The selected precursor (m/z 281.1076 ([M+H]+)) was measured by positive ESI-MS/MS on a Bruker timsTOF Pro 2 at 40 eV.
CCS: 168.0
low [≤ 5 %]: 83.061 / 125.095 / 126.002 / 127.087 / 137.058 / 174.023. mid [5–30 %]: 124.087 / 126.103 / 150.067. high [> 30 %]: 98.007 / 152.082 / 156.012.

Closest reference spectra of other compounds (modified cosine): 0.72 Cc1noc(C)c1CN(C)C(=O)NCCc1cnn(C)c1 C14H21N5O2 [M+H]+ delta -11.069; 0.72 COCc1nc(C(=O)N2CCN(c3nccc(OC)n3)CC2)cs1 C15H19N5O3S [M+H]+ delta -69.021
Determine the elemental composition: C12H16N4O2S
Can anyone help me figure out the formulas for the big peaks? 156.012 C6H6NO2S+; 152.082 C7H10N3O+; 126.103 C6H12N3+; 124.087 C6H10N3+; 98.007 C4H4NS+
Rings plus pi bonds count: 7
Suggested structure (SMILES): COCc1nc(C(=O)Nc2c(C)c(C)nn2C)cs1
